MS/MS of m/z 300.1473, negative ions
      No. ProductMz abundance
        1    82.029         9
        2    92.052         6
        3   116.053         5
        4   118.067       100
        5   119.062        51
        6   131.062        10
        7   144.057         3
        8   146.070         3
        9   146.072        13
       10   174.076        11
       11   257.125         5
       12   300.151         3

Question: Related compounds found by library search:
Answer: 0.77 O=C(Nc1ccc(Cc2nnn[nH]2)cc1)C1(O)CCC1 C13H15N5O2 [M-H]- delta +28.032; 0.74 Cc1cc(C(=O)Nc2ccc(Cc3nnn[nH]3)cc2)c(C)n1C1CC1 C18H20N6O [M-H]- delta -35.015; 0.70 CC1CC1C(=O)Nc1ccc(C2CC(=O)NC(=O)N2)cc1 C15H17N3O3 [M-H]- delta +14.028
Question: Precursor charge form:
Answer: [M-H]-
Question: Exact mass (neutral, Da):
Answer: 301.1539
Question: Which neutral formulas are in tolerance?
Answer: C15H19N5O2 (+2.3 ppm), C7H24ClN9S (-6.0 ppm), C14H23NO6 (+6.8 ppm), C11H25ClFN3O3 (-7.5 ppm); 22 CHNOPSFCl formulas within 10 ppm
Question: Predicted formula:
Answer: C15H19N5O2
Question: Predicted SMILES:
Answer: O=C(Nc1ccc(Cc2nnn[nH]2)cc1)C1(O)CCCCC1
Question: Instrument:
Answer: Bruker timsTOF Pro 2
Question: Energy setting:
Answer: 40 eV
Question: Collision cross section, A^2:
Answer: 189.2
